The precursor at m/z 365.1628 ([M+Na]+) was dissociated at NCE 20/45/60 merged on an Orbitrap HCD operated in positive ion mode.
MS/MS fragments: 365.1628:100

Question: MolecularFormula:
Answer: C20H23FN2O2
